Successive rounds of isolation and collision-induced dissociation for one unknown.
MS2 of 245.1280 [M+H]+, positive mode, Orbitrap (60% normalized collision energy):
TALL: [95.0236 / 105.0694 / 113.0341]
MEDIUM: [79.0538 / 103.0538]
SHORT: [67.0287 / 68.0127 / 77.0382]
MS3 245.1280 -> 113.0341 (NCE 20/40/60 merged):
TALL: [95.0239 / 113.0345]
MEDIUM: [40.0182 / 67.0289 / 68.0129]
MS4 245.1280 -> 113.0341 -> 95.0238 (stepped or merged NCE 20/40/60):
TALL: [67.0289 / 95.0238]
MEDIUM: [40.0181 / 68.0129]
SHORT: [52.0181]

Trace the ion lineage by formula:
C14H17N2O2+ -(C10H12)-> C4H5N2O2+ -(H2O)-> C4H3N2O+
Q: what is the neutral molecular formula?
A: C14H16N2O2
Q: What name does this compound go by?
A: Etomidate
Q: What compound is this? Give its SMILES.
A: CCOC(=O)c1cncn1C(C)c1ccccc1
